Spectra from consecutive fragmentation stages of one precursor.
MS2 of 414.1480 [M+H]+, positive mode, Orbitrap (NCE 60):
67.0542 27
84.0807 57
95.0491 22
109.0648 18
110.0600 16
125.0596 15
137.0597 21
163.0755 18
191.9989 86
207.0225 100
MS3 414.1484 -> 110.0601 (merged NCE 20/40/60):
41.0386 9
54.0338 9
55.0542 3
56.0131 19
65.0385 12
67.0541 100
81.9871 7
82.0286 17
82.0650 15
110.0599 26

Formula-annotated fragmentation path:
C21H24N3O4S+ -(C15H16N2O3S)-> C6H8NO+
formula	C21H23N3O4S
smiles	COc1ccc(OC2CCN(C(=O)Nc3nc4c(OC)cccc4s3)CC2)cc1
